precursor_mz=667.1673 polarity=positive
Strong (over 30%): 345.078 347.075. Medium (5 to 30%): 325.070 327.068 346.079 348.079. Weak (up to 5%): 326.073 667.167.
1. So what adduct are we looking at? [2M+Na]+
2. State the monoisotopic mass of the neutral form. 322.0884
3. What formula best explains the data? C16H16ClFN2O2
4. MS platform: Bruker timsTOF Pro 2
5. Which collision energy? 20/40/60 eV combined
6. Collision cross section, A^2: 235.1
